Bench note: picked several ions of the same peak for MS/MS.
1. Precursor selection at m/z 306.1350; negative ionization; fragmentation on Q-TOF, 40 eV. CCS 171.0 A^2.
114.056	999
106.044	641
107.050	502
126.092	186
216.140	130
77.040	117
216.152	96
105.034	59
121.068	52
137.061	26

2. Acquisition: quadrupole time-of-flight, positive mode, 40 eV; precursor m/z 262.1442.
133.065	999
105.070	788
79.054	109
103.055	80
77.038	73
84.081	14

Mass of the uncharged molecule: 261.1368 from 306.1350 as [M+HCOO]-; 261.1369 from 262.1442 as [M+H]+.
Which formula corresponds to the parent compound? C15H19NO3. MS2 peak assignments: from the [M+H]+ precursor, 133.065 C9H9O+; 105.070 C8H9+; 103.055 C8H7+; 79.054 C6H7+; 77.038 C6H5+. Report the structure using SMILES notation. Cc1ccc(C(=O)N2CCC(C)(C(=O)O)C2)cc1C.
